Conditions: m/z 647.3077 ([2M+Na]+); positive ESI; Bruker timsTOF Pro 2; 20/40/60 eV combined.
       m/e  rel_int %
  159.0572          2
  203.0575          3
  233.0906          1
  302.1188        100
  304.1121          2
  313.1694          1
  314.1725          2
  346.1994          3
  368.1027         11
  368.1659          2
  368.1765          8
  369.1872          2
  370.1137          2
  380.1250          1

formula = C17H20N4O2
rdbe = 10
smiles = COc1ncncc1NC(=O)NC(Cc1ccccc1)C1CC1
